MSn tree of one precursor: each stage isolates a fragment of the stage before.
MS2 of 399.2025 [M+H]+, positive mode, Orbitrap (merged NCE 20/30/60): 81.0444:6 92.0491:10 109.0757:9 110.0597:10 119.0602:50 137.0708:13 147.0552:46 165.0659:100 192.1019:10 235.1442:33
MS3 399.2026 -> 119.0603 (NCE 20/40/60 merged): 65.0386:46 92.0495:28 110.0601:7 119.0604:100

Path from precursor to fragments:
C21H27N4O4+ -(C14H20N2O4)-> C7H7N2+
FORMULA	C21H26N4O4
SMILES	COC(=O)c1ccc(N2CCN(C(=O)c3cn[nH]c3C3CCCO3)C(C)C2)cc1
